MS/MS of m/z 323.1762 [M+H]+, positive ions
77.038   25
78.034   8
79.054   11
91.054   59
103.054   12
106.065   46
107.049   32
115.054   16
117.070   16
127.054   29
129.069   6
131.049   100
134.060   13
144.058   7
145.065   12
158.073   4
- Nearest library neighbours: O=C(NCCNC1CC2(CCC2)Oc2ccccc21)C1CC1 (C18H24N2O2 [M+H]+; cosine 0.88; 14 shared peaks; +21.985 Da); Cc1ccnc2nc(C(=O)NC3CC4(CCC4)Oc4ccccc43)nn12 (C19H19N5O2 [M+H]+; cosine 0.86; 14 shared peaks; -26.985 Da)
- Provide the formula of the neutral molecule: C20H22N2O2
- Which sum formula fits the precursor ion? C20H23N2O2+
- Assigned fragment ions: 131.049 C9H7O+, 106.065 C7H8N+, 91.054 C7H7+
- Identify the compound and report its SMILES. C1(NC(=O)CCc2ccccn2)CC2(CCC2)Oc2ccccc21
- Chemical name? N-{3,4-dihydrospiro[1-benzopyran-2,1'-cyclobutan]-4-yl}-3-(pyridin-2-yl)propanamide
- MS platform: Bruker timsTOF Pro 2
- CE: 60 eV
- CCS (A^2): 185.0
